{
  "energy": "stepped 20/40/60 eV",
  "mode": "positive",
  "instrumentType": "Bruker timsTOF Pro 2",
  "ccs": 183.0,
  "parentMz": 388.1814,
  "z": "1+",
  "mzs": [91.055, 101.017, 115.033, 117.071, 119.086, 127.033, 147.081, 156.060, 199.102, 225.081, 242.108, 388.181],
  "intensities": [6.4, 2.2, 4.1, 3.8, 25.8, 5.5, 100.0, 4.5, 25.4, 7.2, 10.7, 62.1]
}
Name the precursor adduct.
[M+H]+
Which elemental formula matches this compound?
C19H25N5O2S
Report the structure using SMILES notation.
CCc1nsc(N2CCN(C(=O)NC3CCOc4c(C)cccc43)CC2)n1
